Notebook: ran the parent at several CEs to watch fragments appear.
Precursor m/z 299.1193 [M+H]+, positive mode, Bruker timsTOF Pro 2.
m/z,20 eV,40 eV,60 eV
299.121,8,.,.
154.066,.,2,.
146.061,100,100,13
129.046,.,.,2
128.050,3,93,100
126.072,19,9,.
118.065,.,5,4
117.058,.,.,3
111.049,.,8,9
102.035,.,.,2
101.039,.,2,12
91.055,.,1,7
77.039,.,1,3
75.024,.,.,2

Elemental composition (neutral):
C17H15FN2O2
Structure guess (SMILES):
O=C(C1CC(=O)Nc2ccccc21)N(C)c1ccccc1F
